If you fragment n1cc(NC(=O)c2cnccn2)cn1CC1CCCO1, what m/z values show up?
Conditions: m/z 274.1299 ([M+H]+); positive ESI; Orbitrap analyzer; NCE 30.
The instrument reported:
STRONG [over 30%]:
43.0179, 67.0541, 85.0647, 190.0724, 274.1302
MEDIUM [5 to 30%]:
57.0698, 172.0618, 256.1194
